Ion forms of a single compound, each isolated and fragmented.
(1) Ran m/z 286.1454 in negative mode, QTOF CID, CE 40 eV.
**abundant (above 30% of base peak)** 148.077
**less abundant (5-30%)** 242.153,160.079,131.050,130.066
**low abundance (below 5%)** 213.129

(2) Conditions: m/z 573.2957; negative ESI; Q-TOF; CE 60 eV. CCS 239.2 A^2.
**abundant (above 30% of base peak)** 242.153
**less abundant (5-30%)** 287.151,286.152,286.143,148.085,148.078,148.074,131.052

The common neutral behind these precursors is 287.1527 from 286.1454 as [M-H]-; 287.1515 from 573.2957 as [2M-H]-.
formula	C17H21NO3
fragments	from the [2M-H]- precursor, 286.143 C17H20NO3-; 242.153 C16H20NO-; 148.078 C9H10NO-; 131.052 C9H7O-
smiles	O=C(CCc1ccc(C(=O)O)cc1)NCC1CC=CCC1
